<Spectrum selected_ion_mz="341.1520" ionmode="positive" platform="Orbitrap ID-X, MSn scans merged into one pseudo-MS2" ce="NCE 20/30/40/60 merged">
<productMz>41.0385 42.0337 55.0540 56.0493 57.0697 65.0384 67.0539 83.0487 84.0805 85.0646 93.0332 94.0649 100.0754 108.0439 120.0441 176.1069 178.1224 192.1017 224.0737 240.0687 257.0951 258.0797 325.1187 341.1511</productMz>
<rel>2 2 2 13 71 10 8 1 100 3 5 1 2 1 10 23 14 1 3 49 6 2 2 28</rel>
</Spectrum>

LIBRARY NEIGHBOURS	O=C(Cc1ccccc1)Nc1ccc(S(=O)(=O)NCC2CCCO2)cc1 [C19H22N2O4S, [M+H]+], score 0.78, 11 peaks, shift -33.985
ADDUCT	[M+H]+
CANDIDATE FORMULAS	C11H22ClF5N4 (-1.7 ppm), C22H19F3 (+2.5 ppm), C16H24N2O4S (-2.8 ppm); 31 CHNOPSFCl formulas within 5 ppm
FORMULA	C16H24N2O4S
FRAGMENTS	240.0687 C11H14NO3S+; 178.1224 C11H16NO+; 176.1069 C11H14NO+; 84.0805 C5H10N+; 57.0697 C4H9+
SMILES	CC(C)(C)C(=O)Nc1ccc(S(=O)(=O)NCC2CCCO2)cc1
